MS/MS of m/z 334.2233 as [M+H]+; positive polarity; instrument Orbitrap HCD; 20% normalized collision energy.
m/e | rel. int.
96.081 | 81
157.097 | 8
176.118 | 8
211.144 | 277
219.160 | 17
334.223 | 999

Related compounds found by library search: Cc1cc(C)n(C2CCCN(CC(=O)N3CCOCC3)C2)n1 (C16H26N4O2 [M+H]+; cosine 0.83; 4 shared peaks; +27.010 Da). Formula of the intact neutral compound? C17H27N5O2. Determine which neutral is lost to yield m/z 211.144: C6H9N3. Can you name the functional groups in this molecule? amide; tertiary amine; piperidine; morpholine; pyrimidine. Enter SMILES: C1CN(C(=O)CN2CCC(N(C)c3cc(C)ncn3)CC2)CCO1. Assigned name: 2-{4-[methyl(6-methylpyrimidin-4-yl)amino]piperidin-1-yl}-1-(morpholin-4-yl)ethan-1-one.
